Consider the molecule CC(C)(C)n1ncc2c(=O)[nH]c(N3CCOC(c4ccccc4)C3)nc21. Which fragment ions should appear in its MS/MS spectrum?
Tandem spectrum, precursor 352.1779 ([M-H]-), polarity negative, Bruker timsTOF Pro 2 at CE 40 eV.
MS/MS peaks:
119.050 254
151.026 441
174.043 136
176.058 351
190.075 285
207.089 941
232.121 999
246.137 303
252.090 143
278.106 137
308.153 354
334.169 337
Collision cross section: 192.0
